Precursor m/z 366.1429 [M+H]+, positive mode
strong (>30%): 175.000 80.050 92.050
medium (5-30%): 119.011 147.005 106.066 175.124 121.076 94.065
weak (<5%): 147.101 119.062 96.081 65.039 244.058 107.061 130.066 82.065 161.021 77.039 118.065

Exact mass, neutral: 365.1351
Candidate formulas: C20H22ClF2NO (-0.5 ppm), C18H18F3N3O2 (+1.4 ppm), C15H28ClN3OS2 (-1.7 ppm), C12H20F5N3O4 (-4.9 ppm), C18H24ClN3OS (+7.6 ppm); 89 CHNOPSFCl formulas within 10 ppm
Formula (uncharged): C18H18F3N3O2
Fragment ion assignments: 175.000 C7H2F3O2+; 147.005 C6H2F3O+; 119.011 C5H2F3+; 92.050 C6H6N+; 80.050 C5H6N+
Structure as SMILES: O=C(NC1CCN(Cc2ccncc2)CC1)c1cc(F)c(F)c(O)c1F
MS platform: Bruker timsTOF Pro 2
Which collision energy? 60 eV
CCS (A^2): 184.4
